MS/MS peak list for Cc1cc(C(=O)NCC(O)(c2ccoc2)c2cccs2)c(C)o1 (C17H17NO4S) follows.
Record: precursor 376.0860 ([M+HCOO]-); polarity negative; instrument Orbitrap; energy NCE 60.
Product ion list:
**30-100%** 44.9976 124.0396 [C6H6NO2-]
**5-30%** 148.0396 82.9954 [C4H3S-] 96.0448 [C5H6NO-] 203.0577
**0-5%** 67.0183 [C4H3O-] 97.0288 [C5H5O2-] 95.0496 [C6H7O-] 150.0186 [C7H4NO3-] 175.0630 69.0339 [C4H5O-]
